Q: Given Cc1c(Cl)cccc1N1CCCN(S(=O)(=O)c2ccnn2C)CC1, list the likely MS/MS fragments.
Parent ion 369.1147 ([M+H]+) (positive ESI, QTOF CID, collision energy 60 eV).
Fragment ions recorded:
intense [over 30%]: m/z 152.0267 [C8H7ClN+] / 154.0419 [C8H9ClN+] / 168.0577 [C9H11ClN+] / 182.0733 [C10H13ClN+]
moderate [5 to 30%]: m/z 129.0701 [C10H9+] / 131.0731 [C9H9N+] / 166.0418 [C9H9ClN+]
